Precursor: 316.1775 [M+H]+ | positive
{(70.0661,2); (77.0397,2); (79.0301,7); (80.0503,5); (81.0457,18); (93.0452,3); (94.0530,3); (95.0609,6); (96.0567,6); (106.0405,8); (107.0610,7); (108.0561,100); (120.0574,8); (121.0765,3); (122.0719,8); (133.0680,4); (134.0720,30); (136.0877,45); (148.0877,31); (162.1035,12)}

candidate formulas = C16H21N5O2 (+2.2 ppm), C12H26FNO7 (+2.8 ppm), C10H23F2N5O4 (-5.0 ppm), C13H25N5O2S (-8.5 ppm); 24 CHNOPSFCl formulas within 10 ppm
formula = C16H21N5O2
fragments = 148.0877 C8H10N3+; 136.0877 C7H10N3+; 108.0561 C5H6N3+
smiles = c1cnnc(N2CCCN(Cc3noc4c3COCC4)CC2)c1
instrument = Bruker timsTOF Pro 2
collision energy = 60 eV
ccs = 171.7
